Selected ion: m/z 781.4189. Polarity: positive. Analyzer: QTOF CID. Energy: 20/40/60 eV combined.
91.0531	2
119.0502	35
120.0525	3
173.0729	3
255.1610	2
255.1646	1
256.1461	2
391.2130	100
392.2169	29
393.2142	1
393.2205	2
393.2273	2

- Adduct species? [2M+H]+
- Monoisotopic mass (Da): 390.2056
- Neutral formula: C23H26N4O2
- Key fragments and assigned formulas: 391.2130 C23H27N4O2+, 119.0502 C8H7O+
- What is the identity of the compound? N-{1-[3-cyano-5-(dimethylamino)benzoyl]piperidin-4-yl}-3-methylbenzamide
- Compound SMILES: Cc1cccc(C(=O)NC2CCN(C(=O)c3cc(C#N)cc(N(C)C)c3)CC2)c1
